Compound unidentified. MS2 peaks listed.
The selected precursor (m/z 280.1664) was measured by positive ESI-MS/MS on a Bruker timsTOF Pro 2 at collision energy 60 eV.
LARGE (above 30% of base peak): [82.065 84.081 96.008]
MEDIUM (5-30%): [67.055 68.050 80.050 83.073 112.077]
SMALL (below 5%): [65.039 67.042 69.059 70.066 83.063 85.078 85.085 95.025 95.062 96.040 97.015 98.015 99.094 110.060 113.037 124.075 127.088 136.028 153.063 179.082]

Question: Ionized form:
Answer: [M+H]+
Question: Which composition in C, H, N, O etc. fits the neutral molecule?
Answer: C14H21N3O3
Question: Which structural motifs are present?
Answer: amide, piperidine
Question: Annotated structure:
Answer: CC(C)CC(=O)N1CCC(NC(=O)c2ccon2)CC1
